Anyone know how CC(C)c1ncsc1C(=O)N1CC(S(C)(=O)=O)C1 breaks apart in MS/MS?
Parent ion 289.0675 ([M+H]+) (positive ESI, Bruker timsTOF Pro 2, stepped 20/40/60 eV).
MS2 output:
low abundance, 0-5%: m/z 97.011,98.007,134.097,152.017,169.044,183.060,195.059
less abundant, 5-30%: m/z 99.020,112.022,126.038,154.032
abundant, 30-100%: m/z 289.069
